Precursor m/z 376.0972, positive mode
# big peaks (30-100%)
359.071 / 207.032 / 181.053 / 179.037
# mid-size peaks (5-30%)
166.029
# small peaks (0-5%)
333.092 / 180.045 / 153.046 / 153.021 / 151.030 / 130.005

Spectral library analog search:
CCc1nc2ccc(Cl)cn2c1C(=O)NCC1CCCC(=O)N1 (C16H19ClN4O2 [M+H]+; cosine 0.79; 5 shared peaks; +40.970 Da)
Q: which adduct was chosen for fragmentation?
[M+H]+
Formula:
C17H15ClFN5O2
Elemental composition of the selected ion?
C17H16ClFN5O2+
Can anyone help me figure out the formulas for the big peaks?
359.071 C17H13ClFN4O2+, 207.032 C10H8ClN2O+, 181.053 C9H10ClN2+, 179.037 C9H8ClN2+, 166.029 C8H5FNO2+
What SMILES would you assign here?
CCc1nc2ccc(Cl)cn2c1C(=O)Nc1ccc(F)c(NC(N)=O)c1
MS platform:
Orbitrap ID-X
Collision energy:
45% (normalized)
